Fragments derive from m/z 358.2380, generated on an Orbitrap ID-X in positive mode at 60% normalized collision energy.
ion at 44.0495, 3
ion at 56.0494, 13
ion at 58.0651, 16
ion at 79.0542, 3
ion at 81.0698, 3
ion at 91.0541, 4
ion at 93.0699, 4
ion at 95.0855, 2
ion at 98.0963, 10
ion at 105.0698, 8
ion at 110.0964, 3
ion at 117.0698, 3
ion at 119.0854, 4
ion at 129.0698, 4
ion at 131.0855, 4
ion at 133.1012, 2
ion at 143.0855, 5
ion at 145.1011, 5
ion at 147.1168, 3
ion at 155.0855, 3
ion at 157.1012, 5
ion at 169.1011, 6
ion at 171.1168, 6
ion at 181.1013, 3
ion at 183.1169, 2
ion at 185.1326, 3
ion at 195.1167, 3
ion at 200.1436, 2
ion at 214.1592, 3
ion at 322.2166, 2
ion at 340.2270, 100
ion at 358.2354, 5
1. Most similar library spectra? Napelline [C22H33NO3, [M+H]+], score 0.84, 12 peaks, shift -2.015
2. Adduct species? [M+H]+
3. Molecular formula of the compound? C22H31NO3
4. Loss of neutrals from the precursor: H2O (water) to 340.2270
5. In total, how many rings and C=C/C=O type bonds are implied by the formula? 8
6. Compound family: Lipids and lipid-like molecules > Prenol lipids
7. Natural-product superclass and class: Terpenoids > Diterpenoids
8. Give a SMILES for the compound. C=C1C2CC3(C1O)C1CC4C5(C)CCC(O)C4(C1N(CC)C5)C3CC2=O
9. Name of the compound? Songorine
